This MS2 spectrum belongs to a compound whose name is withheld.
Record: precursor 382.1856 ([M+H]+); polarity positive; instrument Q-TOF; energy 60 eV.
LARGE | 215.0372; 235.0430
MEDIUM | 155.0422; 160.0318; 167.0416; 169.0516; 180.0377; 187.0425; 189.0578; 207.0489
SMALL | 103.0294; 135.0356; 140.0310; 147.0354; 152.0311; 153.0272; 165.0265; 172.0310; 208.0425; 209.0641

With [M+H]+ as the ion type, we get M = 382.1856 - 1.0073 = 381.1783.
Taking C18H22F3N5O from the 61 candidates at 10 ppm (+1.8 ppm error, RDBE 9).
The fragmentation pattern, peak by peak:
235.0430 C10H5F2N4O+, loss of C8H18FN
215.0372 C10H4FN4O+, loss of C8H19F2N
172.0310 C9H3FN3+, loss of C9H20F2N2O
It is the C18H22F3N5O compound drawn as CC(C)C1N(C(=O)Nc2ccn(-c3ncccc3C(F)(F)F)n2)CC1(C)C.
